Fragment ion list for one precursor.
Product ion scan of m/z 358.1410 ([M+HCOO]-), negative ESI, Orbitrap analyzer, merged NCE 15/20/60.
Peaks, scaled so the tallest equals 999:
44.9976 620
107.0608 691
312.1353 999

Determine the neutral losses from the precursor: CH2O2 (formic acid from the adduct) to 312.1353. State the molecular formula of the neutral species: C17H19N3O3. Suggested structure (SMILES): Cc1nc2c([nH]1)CC(C(=O)NCc1ccc3c(c1)OCO3)CC2.
